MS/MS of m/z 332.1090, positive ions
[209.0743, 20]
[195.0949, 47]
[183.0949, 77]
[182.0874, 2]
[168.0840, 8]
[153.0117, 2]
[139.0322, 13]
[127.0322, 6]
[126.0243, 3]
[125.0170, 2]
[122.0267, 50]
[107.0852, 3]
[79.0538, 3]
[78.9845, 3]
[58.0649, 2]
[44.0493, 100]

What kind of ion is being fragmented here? [M+H]+
Formula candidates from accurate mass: C12H17N3O8 (+0.5 ppm), C13H21N3O3S2 (-2.1 ppm), C21H14FNO2 (+2.6 ppm), C13H18F5NOS (-3.6 ppm), C10H22NO9P (-4.5 ppm); 32 CHNOPSFCl formulas within 5 ppm
Proposed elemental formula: C13H21N3O3S2
Best-matching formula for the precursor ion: C13H22N3O3S2+
Identify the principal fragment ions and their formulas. 209.0743 C10H13N2OS+; 195.0949 C10H15N2S+; 183.0949 C9H15N2S+; 168.0840 C9H14NS+; 139.0322 C6H7N2S+; 127.0322 C5H7N2S+; 122.0267 C3H8NO2S+; 44.0493 C2H6N+
Connectivity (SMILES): CCC1CCc2nc(NC(=O)CN(C)S(C)(=O)=O)sc2C1
Which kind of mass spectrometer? Orbitrap ID-X
CE: 60% (normalized)
